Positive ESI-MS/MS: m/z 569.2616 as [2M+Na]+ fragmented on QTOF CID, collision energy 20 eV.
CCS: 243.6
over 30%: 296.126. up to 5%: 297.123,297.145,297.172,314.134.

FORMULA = C16H19NO3
PRECURSOR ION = C32H38N2NaO6+
FRAGMENTS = 296.126 C16H19NNaO3+
